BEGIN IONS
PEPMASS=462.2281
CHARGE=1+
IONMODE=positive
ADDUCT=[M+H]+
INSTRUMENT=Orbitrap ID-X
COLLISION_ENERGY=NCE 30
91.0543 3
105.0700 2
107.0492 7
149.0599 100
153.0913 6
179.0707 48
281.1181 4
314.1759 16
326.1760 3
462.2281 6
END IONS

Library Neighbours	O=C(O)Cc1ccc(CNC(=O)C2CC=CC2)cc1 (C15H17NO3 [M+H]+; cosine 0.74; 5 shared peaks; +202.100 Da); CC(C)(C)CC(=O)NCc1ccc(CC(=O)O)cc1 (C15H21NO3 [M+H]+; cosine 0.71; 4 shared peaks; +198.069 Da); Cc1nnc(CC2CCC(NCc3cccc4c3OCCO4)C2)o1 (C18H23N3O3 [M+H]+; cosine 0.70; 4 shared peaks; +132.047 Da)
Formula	C28H31NO5
Rdbe	14
Smiles	COc1cc(C(=O)N(CCCc2ccccc2)Cc2ccc(CC(=O)O)cc2)cc(OC)c1C
